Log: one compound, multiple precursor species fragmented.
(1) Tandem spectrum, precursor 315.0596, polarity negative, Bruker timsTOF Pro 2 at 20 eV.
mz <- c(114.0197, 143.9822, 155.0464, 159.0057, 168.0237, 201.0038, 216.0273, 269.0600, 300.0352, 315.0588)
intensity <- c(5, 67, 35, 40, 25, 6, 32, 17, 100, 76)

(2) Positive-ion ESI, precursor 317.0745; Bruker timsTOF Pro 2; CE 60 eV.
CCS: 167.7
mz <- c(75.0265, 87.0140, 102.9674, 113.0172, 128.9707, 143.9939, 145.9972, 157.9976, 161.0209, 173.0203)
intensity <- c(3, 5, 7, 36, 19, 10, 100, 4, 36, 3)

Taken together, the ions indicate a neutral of 316.0669 from 315.0596 as [M-H]-; 316.0672 from 317.0745 as [M+H]+.
Formula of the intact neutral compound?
C11H16N4O3S2
Can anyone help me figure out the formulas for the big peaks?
from the [M+H]+ precursor, 161.0209 C5H9N2S2+, 145.9972 C4H6N2S2+, 143.9939 C5H6NS2+, 128.9707 C4H3NS2+, 113.0172 C4H5N2S+
Which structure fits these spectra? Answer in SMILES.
CSc1sc(NC(=O)CNC(=O)CNC(C)=O)nc1C
